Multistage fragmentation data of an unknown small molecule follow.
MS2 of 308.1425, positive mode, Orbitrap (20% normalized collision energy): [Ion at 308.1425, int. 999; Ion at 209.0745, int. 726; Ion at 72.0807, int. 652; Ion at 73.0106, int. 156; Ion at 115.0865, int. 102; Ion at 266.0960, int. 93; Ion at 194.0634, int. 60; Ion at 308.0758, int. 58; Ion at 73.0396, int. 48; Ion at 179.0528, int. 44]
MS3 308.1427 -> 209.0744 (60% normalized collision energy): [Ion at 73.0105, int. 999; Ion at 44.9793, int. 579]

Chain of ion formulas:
C15H22N3O2S+ -(C5H9NO)-> C10H13N2OS+
What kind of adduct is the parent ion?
[M+H]+
Top-ranked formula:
C15H21N3O2S
Any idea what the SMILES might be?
CCCN1CNC(=S)N(c2ccc(C(=O)OCC)cc2)C1
